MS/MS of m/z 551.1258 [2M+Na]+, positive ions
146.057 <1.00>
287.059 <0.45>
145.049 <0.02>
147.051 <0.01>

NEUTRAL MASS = 264.0681
FORMULA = C11H12N4O2S
GROUPS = sulfonamide, benzene ring
SMILES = c1(S(=O)(=O)N2CCCn3ncnc32)ccccc1
INSTRUMENT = Bruker timsTOF Pro 2
COLLISION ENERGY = 60 eV
CCS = 220.4
